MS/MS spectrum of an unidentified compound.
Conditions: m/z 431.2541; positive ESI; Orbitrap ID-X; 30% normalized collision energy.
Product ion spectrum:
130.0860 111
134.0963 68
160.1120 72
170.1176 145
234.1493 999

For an [M+H]+ ion, the uncharged species has mass 431.2541 - 1.0073 = 430.2468 Da.
Within 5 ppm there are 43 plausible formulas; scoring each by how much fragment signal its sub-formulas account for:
C24H34N2O5 +0.1 ppm, 100%
C17H34N8O3S -1.5 ppm, 100%
C19H35ClN6O3 +2.1 ppm, 100%
Parsimony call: C24H34N2O5 (+0.1 ppm, RDBE 9) beats C17H34N8O3S, which covers the fragments equally but needs more heteroatom kinds.
How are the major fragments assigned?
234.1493 C14H20NO2+, loss of C10H15NO3
170.1176 C9H16NO2+, loss of C15H19NO3
160.1120 C11H14N+, loss of C13H21NO5
134.0963 C9H12N+, loss of C15H23NO5
130.0860 C6H12NO2+, loss of C18H23NO3
Give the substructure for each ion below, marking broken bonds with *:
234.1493 *C(C)NC(CCc1ccccc1)C(=O)OCC
170.1176 *N1C(C(=O)O)CC2CCCCC21
160.1120 *C(C)NC(*)CCc1ccccc1
134.0963 *NC(*)CCc1ccccc1
So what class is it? Carboxylic acids and derivatives / Amino acids, peptides, and analogues
The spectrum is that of trandolapril, C24H34N2O5, SMILES CCOC(=O)C(CCc1ccccc1)NC(C)C(=O)N1C(C(=O)O)CC2CCCCC21.
